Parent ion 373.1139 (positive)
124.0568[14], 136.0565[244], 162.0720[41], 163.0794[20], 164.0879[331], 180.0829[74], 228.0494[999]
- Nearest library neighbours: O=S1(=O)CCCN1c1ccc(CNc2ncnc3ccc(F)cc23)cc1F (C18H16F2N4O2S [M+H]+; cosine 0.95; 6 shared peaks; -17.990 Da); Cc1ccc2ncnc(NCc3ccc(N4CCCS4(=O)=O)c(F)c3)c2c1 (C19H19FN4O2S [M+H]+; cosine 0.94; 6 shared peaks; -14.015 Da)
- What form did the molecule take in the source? [M+H]+
- Give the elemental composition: C18H17FN4O2S
- What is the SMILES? O=S1(=O)CCCN1c1ccc(CNc2ncnc3ccccc23)cc1F
- Which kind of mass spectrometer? Bruker timsTOF Pro 2
- Collision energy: 40 eV
- Collision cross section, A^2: 187.2
